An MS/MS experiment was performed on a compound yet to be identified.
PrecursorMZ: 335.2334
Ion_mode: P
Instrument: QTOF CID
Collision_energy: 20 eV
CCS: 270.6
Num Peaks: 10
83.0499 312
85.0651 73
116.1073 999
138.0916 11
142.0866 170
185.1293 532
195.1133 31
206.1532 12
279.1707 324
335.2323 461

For [M+H]+ the neutral molecule weighs 335.2334 - 1.0073 = 334.2261.
Neutral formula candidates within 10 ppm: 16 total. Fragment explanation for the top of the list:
C12H30N8OS -0.6 ppm, 80%
C19H30N2O3 +1.4 ppm, 87%
C13H31N6O2P +4.5 ppm, 86%
C12H27FN8O2 +6.1 ppm, 73%
Parsimony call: C19H30N2O3 (+1.4 ppm, RDBE 6) beats C13H31N6O2P, which covers the fragments equally but needs more heteroatom kinds.
Consistent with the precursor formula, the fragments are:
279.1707 C15H23N2O3+, loss of butene (C4H8)
195.1133 C10H15N2O2+, loss of C9H16O
185.1293 C9H17N2O2+, loss of C10H14O
142.0866 C7H12NO2+, loss of C12H19NO
116.1073 C6H14NO+, loss of C13H17NO2
85.0651 C5H9O+, loss of C14H22N2O2
83.0499 C5H7O+, loss of C14H24N2O2
Which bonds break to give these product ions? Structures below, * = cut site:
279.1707 *c1ccccc1OCCNC(=O)N(C)C1CCOCC1
195.1133 *c1ccccc1OCCNC(=O)N(*)C
185.1293 *CCNC(=O)N(C)C1CCOCC1
142.0866 *C(=O)N(C)C1CCOCC1
We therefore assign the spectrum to C(C)(C)(C)c1ccccc1OCCNC(=O)N(C)C1CCOCC1, a compound of formula C19H30N2O3.
